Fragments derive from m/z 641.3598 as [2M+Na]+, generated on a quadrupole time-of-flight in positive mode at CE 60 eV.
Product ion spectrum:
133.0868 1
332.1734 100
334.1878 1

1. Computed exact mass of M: 309.1841
2. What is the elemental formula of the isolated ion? C38H46N6NaO2+
3. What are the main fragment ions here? 332.1734 C19H23N3NaO+
4. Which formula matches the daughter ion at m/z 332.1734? C19H23N3NaO+
5. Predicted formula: C19H23N3O
6. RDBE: 10
7. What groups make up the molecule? amide, benzene ring, piperidine, pyrazole
8. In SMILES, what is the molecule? c1cc(C(=O)N2CCCC(c3ccn[nH]3)C2)cc2c1CCCC2
9. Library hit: 3-(1H-pyrazol-5-yl)-1-(5,6,7,8-tetrahydronaphthalene-2-carbonyl)piperidine
